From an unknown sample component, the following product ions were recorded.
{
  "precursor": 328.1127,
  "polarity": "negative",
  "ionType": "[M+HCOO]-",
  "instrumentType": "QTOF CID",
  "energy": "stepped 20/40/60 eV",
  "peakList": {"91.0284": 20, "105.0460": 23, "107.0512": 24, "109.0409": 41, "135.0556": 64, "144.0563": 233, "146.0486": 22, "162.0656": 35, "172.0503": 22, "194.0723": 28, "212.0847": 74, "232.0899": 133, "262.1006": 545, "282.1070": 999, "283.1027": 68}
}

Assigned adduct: [M+HCOO]-. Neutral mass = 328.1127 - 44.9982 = 283.1145 Da.
Accurate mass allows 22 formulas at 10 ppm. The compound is C13H15F2N3O2 (+4.5 ppm, 7 rings plus double bonds).
Annotated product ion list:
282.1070 C13H14F2N3O2-, loss of formic acid from the adduct (CH2O2)
162.0656 C8H8N3O-, loss of C6H8F2O3
144.0563 C8H6N3-, loss of C6H10F2O4
135.0556 C7H7N2O-, loss of C7H9F2NO3
Rough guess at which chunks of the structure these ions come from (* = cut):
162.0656 *N(*)Cc1ccc(-c2ccn[nH]2)o1
135.0556 *c1ccc(-c2ccn[nH]2)o1
The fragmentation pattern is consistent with OCC1CC(F)(F)CN1Cc1ccc(-c2ccn[nH]2)o1, formula C13H15F2N3O2.
